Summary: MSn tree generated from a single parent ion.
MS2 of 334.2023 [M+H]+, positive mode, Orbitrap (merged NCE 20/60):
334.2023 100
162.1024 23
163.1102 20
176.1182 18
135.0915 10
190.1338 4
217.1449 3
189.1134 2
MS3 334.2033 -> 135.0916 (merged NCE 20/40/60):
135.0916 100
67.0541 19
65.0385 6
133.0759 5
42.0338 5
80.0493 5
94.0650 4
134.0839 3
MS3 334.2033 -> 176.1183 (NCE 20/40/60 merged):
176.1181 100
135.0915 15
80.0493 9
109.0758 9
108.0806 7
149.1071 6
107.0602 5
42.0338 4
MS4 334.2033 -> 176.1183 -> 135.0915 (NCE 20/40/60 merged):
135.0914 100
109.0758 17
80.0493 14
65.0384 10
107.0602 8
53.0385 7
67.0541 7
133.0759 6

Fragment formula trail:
C20H24N5+ -(C12H13N3)-> C8H11N2+
C20H24N5+ -(C10H10N2)-> C10H14N3+ -(C2H3N)-> C8H11N2+
{"formula": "C20H23N5", "smiles": "c1cc(CN2CCN(c3nc(C)nc4c3CCC4)CC2)ccc1C#N"}
